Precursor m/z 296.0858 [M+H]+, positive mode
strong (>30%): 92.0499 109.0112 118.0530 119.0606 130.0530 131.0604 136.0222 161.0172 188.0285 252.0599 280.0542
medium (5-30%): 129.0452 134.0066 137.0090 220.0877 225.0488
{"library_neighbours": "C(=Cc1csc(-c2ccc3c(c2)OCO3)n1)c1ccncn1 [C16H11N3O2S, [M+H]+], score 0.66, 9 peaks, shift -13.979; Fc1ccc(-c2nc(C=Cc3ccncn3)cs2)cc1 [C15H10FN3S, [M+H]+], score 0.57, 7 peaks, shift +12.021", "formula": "C16H13N3OS", "smiles": "COc1cccc(-c2nc(C=Cc3ccncn3)cs2)c1", "instrument": "Bruker timsTOF Pro 2", "collision_energy": "60 eV", "ccs": "178.2"}
